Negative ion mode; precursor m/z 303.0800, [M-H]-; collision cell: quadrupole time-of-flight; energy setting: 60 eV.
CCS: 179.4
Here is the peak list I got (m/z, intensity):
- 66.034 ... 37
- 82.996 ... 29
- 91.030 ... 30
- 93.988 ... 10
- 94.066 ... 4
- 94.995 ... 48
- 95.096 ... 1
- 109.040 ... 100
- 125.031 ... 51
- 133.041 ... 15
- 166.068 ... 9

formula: C15H16N2O3S
smiles: O=C(O)C1CCN(C(=O)c2cccn2Cc2cccs2)C1
